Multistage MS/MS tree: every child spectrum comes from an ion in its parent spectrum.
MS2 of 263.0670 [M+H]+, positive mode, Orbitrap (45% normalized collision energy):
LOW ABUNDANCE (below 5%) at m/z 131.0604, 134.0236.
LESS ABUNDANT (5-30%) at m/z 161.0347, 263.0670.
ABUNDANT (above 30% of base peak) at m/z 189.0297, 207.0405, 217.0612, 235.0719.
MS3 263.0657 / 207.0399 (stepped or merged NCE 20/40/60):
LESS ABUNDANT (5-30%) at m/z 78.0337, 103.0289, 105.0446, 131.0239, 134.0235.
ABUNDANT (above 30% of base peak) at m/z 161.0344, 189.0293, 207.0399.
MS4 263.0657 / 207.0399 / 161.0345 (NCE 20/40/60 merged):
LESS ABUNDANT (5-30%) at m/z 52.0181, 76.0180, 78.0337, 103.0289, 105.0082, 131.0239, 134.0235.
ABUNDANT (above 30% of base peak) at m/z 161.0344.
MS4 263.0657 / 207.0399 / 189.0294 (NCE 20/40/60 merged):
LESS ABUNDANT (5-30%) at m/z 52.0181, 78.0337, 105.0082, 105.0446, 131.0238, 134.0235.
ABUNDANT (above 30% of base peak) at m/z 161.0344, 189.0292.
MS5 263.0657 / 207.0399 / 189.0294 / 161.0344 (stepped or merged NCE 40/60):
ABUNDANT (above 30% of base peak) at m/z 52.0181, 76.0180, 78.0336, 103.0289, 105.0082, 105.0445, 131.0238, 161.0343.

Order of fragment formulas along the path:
C12H11N2O5+, minus C3H4O gives C9H7N2O4+, minus CH2O2 gives C8H5N2O2+
C12H11N2O5+, minus C3H4O gives C9H7N2O4+, minus H2O gives C9H5N2O3+, minus CO gives C8H5N2O2+
Assigned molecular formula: C12H10N2O5. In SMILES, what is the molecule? CCn1nc(C(=O)O)c(=O)c2cc3c(cc21)OCO3. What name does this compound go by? cinoxacin.
